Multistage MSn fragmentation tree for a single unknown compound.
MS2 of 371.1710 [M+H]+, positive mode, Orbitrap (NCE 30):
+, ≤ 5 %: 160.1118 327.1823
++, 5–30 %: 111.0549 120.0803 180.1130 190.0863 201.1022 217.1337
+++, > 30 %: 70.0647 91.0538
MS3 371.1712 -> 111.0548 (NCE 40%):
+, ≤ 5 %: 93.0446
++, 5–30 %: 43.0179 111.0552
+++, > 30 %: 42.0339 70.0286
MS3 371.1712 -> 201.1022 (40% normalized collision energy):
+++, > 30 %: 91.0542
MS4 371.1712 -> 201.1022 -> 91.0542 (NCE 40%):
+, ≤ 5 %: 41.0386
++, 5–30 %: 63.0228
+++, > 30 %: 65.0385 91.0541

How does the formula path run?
C19H23N4O4+ -(C14H16N2O3)-> C5H7N2O+
C19H23N4O4+ -(C7H10N2O3)-> C12H13N2O+ -(C5H6N2O)-> C7H7+
Chemical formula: C19H22N4O4. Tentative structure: Cc1nccc(OC2CCN(C(=O)CNC(=O)OCc3ccccc3)C2)n1. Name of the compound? benzyl N-(2-{3-[(2-methylpyrimidin-4-yl)oxy]pyrrolidin-1-yl}-2-oxoethyl)carbamate.
